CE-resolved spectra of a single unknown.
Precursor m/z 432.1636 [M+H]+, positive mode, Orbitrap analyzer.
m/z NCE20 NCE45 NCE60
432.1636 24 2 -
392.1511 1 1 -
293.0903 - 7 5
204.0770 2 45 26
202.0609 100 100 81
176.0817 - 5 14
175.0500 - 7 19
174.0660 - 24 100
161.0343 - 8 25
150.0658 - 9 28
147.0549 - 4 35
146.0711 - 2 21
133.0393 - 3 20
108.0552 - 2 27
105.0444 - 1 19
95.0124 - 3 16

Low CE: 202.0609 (C10H8N3O2+) most intense. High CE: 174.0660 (C9H8N3O+) most intense.
Major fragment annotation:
204.0770 C10H10N3O2+; 202.0609 C10H8N3O2+; 176.0817 C9H10N3O+; 175.0500 C9H7N2O2+; 174.0660 C9H8N3O+; 161.0343 C8H5N2O2+; 147.0549 C8H7N2O+; 146.0711 C8H8N3+
Elemental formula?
C21H20F3N5O2
Top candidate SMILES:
Cn1cc(-n2cc(C(=O)N3CCN(c4cccc(C(F)(F)F)c4)CC3)ccc2=O)cn1
